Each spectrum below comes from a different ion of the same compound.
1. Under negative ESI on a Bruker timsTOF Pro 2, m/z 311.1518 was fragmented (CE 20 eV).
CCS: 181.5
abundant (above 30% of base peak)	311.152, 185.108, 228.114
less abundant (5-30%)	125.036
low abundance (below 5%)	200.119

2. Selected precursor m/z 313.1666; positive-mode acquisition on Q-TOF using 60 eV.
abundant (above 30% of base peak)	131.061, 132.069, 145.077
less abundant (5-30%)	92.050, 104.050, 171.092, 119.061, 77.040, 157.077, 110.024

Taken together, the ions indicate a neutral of 312.1591 from 311.1518 as [M-H]-; 312.1593 from 313.1666 as [M+H]+.
formula: C17H20N4O2
fragments: from the [M-H]- precursor, 228.114 C13H14N3O-; 185.108 C12H13N2-; 125.036 C5H5N2O2-
smiles: Cc1cc(C(=O)NC(CC(C)C)c2nc3ccccc3[nH]2)on1
name: N-[1-(1H-1,3-benzodiazol-2-yl)-3-methylbutyl]-3-methyl-1,2-oxazole-5-carboxamide
